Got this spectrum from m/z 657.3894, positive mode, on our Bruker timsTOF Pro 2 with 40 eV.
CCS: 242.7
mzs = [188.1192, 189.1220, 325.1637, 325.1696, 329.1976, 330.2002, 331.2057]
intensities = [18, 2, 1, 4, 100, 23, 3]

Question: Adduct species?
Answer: [2M+H]+
Question: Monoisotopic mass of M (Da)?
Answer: 328.1899
Question: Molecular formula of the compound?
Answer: C18H24N4O2
Question: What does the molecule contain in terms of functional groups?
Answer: amide, primary amine, benzene ring, pyrazole
Question: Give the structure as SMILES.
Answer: Cc1cc(C)n(-c2cccc(NC(=O)C(N)C3CCOCC3)c2)n1
